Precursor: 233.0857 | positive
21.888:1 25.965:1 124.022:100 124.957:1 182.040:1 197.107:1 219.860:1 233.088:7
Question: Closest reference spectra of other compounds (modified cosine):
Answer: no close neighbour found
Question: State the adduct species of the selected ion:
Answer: [M+H-CH3OH]+
Question: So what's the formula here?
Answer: C12H16N4OS
Question: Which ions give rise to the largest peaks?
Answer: 124.022 C6H6NS+
Question: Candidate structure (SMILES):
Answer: COC(C)c1nc(Cn2cc(C3CC3)nn2)cs1
Question: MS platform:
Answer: Bruker timsTOF Pro 2
Question: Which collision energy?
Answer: 20 eV
Question: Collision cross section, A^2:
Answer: 152.8
